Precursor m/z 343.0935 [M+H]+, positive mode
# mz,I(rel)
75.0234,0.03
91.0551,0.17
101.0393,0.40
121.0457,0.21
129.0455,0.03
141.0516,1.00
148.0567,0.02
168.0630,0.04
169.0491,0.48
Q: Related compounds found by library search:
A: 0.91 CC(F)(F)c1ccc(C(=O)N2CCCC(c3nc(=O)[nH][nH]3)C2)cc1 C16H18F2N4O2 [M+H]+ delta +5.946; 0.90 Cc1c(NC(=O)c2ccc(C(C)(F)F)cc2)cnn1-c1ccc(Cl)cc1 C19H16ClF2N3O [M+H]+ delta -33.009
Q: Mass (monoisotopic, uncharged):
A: 342.0850
Q: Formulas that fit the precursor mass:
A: C10H12ClFN10O (-1.7 ppm), C9H15F5N2O6 (+3.5 ppm), C15H16F2N2O3S (+3.7 ppm), C12H15ClN6O4 (+5.5 ppm); 102 CHNOPSFCl formulas within 10 ppm
Q: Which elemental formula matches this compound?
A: C15H16F2N2O3S
Q: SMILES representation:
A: CC(F)(F)c1ccc(-c2nc(C3(S(C)(=O)=O)CCC3)no2)cc1
Q: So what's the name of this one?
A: 5-[4-(1,1-difluoroethyl)phenyl]-3-(1-methanesulfonylcyclobutyl)-1,2,4-oxadiazole
Q: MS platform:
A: Bruker timsTOF Pro 2
Q: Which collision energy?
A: 60 eV
